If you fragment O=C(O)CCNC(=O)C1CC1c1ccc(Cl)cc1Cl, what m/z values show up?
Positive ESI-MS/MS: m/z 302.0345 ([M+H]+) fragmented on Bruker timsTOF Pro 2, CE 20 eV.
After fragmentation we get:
212.9873	100
178.0181	40
284.0247	17
242.0128	5
177.0104	3
CCS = 166.4
